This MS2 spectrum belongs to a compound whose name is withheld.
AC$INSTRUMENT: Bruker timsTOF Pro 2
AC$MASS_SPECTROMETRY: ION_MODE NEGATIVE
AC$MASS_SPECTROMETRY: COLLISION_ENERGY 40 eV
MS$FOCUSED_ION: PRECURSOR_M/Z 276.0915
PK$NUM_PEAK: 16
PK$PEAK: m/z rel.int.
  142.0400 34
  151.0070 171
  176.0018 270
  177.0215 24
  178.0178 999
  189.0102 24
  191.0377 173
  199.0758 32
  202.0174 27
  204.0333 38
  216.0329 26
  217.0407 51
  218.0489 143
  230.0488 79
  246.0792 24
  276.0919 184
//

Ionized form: [M-H]-. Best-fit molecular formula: C14H16ClN3O. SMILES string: Clc1ccc2c(NC3CCCOCC3)ncnc2c1.
